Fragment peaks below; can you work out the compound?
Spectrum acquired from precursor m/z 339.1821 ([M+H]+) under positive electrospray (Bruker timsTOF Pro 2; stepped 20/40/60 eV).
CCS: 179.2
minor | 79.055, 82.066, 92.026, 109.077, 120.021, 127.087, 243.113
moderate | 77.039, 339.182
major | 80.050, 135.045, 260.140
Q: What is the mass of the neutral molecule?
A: 338.1743
Q: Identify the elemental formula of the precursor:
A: C19H23N4O2+
Q: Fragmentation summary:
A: 260.140 C14H18N3O2+; 80.050 C5H6N+; 77.039 C6H5+
Q: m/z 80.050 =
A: C5H6N+
Q: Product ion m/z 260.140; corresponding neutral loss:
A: C5H5N
Q: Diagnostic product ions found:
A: 77.039 = phenyl
Q: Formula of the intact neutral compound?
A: C19H22N4O2
Q: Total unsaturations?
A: 11
Q: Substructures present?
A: methoxy; tertiary amine; benzene ring; piperidine
Q: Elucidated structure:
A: COc1ccccc1-c1nc(C2CCN(Cc3cc[nH]c3)CC2)no1
